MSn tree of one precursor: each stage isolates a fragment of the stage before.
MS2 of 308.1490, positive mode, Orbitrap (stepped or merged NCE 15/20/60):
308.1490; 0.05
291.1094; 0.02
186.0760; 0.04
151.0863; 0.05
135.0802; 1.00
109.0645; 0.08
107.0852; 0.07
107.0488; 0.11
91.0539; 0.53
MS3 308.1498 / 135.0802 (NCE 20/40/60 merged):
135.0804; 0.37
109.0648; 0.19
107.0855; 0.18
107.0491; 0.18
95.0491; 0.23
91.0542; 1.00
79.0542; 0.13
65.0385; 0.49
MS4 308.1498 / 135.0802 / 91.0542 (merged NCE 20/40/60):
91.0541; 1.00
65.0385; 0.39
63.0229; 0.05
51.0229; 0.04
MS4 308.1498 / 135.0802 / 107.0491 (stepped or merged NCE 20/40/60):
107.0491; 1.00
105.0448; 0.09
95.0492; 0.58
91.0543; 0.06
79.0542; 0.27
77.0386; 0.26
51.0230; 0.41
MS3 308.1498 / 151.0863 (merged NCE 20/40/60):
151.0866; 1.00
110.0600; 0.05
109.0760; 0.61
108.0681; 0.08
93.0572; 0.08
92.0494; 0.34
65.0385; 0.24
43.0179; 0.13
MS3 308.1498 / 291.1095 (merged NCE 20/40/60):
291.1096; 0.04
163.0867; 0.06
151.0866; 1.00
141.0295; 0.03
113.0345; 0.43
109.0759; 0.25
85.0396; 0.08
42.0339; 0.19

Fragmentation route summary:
C16H22NO5+, minus C7H11NO4 gives C9H11O+, minus C2H4O gives C7H7+
C16H22NO5+, minus C7H11NO4 gives C9H11O+, minus C2H4 gives C7H7O+
C16H22NO5+, minus CH5 gives C15H17NO5+
1. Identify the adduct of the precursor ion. [M+H]+
2. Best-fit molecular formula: C16H21NO5
3. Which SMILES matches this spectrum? CCOc1ccccc1CNC(=O)C1CC(C)C(C(=O)O)O1
